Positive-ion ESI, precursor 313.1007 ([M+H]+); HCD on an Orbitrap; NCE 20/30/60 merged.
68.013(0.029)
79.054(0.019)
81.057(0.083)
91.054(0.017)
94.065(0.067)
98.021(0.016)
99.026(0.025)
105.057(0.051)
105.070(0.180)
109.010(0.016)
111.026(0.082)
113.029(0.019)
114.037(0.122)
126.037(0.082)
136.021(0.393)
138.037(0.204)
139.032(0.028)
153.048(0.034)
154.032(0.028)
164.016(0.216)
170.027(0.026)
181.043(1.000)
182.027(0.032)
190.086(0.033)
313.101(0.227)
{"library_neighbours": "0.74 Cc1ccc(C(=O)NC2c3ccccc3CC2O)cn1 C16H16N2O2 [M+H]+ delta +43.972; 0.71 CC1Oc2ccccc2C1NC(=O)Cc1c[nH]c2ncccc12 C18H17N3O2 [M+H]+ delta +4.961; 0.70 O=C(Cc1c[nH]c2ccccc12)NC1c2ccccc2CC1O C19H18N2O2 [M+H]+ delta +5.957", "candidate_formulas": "C8H18FN6O2PS (+0.2 ppm), C17H16N2O2S (+0.6 ppm), C12H16F4N2OS (+4.7 ppm); 28 CHNOPSFCl formulas within 5 ppm", "formula": "C17H16N2O2S", "smiles": "Cc1ccc(CC(=O)Nc2cc(-c3ccc(C)s3)no2)cc1", "name": "2-(4-METHYLPHENYL)-N-[3-(5-METHYLTHIOPHEN-2-YL)-1,2-OXAZOL-5-YL]ACETAMIDE"}
